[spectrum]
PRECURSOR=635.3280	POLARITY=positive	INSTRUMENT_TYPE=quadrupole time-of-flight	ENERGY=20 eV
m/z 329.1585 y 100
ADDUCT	[2M+Na]+
FORMULA	C15H22N4O3
FRAGMENTS	329.1585 C15H22N4NaO3+
